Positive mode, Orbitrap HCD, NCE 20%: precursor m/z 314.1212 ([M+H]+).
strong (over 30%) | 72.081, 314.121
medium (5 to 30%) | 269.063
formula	C18H19NO2S
precursor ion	C18H20NO2S+
name	7-[2-(dimethylamino)ethoxy]dibenzo[b,f]thiepin-10(11H)-one
smiles	CN(C)CCOc1ccc2c(c1)Sc1ccccc1CC2=O
